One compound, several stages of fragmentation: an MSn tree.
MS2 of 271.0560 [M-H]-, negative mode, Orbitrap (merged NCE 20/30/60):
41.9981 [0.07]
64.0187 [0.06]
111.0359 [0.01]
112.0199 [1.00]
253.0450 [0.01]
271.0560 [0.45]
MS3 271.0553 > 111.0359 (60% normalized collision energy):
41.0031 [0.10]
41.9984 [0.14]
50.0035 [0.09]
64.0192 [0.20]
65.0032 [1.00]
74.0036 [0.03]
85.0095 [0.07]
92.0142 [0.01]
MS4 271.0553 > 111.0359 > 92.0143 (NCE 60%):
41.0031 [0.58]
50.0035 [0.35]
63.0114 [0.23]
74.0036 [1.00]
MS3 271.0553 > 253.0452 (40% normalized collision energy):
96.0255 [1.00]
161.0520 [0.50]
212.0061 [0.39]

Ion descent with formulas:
C11H12FN2O3S- -(H2O)-> C11H10FN2O2S-
Q: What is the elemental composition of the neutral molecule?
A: C11H13FN2O3S
Q: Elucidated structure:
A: O=C(NS(=O)(=O)c1ccc(F)cn1)C1CCCC1
